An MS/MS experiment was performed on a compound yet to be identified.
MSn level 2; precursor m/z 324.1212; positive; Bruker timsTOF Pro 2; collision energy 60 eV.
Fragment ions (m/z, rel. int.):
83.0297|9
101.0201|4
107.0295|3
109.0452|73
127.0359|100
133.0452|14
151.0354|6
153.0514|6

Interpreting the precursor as [M+H]+ gives M = 324.1212 - 1.0073, i.e. 323.1139 Da.
formula_candidates=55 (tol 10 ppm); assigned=C17H16F3NO2; error=+1.9 ppm; rdbe=9
My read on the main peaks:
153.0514 C9H7F2+, loss of C8H10FNO2
151.0354 C9H5F2+, loss of C8H12FNO2
133.0452 C9H6F+, loss of C8H11F2NO2
127.0359 C7H5F2+, loss of C10H12FNO2
109.0452 C7H6F+, loss of C10H11F2NO2; fluorobenzyl
This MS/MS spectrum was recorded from O=C(Cc1ccccc1F)NCC(O)Cc1ccc(F)cc1F, which has the formula C17H16F3NO2.
